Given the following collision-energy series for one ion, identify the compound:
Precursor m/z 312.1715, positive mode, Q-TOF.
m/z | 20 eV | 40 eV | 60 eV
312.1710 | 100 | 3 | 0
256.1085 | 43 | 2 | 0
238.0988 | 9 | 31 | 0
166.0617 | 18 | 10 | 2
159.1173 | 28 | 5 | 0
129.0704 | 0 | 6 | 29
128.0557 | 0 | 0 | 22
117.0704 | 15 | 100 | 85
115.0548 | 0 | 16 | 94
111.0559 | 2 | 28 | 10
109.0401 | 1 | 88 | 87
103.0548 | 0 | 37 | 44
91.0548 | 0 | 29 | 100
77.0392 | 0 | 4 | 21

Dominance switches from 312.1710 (C18H22N3O2+) to 91.0548 (C7H7+) across the collision energy range.
adduct	[M+H]+
fragments	256.1085 C14H14N3O2+, 238.0988 C14H12N3O+, 166.0617 C7H8N3O2+, 159.1173 C12H15+, 129.0704 C10H9+, 117.0704 C9H9+, 115.0548 C9H7+, 111.0559 C5H7N2O+
formula	C18H21N3O2
smiles	COc1nccc(C(=O)N2CC(c3ccccc3)CC2(C)C)n1
